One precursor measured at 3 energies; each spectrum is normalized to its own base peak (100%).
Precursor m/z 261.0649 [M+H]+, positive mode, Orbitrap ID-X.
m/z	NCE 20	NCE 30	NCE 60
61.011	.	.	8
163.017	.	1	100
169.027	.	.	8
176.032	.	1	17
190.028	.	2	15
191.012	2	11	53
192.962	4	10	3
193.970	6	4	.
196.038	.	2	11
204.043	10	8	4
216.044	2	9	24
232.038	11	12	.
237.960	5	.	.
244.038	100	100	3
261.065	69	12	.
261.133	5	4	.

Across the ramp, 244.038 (C11H6F4NO+) is the base peak at the low end and 163.017 (C7H3F4+) at the high end.
1. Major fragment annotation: 244.038 C11H6F4NO+, 232.038 C10H6F4NO+, 216.044 C10H6F4N+, 204.043 C9H6F4N+, 163.017 C7H3F4+
2. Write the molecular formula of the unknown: C11H8F4N2O
3. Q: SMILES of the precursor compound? NCc1cc(-c2ccc(F)c(C(F)(F)F)c2)no1
